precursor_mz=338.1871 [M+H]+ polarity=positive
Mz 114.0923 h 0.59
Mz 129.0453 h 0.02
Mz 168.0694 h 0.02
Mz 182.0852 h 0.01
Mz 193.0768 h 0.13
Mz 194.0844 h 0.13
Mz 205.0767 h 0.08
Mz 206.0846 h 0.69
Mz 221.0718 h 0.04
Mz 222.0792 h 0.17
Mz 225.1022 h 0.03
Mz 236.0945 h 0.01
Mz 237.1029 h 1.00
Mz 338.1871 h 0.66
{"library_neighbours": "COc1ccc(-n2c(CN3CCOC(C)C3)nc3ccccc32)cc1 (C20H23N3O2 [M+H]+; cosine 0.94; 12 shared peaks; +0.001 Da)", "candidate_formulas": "C15H26F3N3S (-0.4 ppm), C20H23N3O2 (+2.4 ppm), C18H28NO3P (-2.5 ppm), C19H28ClNO2 (-3.1 ppm), C14H28ClN3O4 (+8.9 ppm); 30 CHNOPSFCl formulas within 10 ppm", "formula": "C20H23N3O2", "smiles": "COc1ccc(-n2c(CN3CCOCC3C)nc3ccccc32)cc1", "name": "1-(4-methoxyphenyl)-2-[(3-methylmorpholin-4-yl)methyl]-1H-1,3-benzodiazole", "instrument": "Bruker timsTOF Pro 2", "collision_energy": "20/40/60 eV combined", "ccs": "185.4"}
